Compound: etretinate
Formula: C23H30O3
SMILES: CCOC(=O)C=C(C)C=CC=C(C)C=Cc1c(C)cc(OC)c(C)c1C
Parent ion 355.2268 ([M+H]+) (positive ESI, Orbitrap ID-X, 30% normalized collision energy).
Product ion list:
(131.085;100)
(135.081;17)
(159.080;71)
(163.112;15)
(201.128;20)
(205.123;21)
(267.175;21)
(281.191;13)
